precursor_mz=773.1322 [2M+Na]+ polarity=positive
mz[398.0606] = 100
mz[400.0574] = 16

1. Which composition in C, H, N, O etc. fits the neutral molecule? C17H17N3O3S2
2. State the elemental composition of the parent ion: C34H34N6NaO6S4+
3. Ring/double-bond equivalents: 11
4. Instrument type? Bruker timsTOF Pro 2
5. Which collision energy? 20 eV
6. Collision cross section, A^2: 272.8
